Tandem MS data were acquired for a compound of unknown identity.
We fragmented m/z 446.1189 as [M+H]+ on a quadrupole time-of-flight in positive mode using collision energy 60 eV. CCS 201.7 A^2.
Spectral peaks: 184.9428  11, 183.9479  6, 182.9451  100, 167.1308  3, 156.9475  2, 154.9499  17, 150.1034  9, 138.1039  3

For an [M+H]+ ion, the uncharged species has mass 446.1189 - 1.0073 = 445.1116 Da.
Elemental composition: C20H24BrN5O2, +0.6 ppm, RDBE 11.
Formulas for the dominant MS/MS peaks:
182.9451 C7H4BrO+, loss of C13H21N5O
154.9499 C6H4Br+, loss of C14H21N5O2
150.1034 C8H12N3+, loss of C12H13BrN2O2
Structural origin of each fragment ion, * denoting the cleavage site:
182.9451 *C(=O)c1ccc(Br)cc1
154.9499 *c1ccc(Br)cc1
150.1034 *Cc1nnc2n1CCCCC2
The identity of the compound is O=C(NCc1nnc2n1CCCCC2)C1CCCN1C(=O)c1ccc(Br)cc1, formula C20H24BrN5O2.
Closely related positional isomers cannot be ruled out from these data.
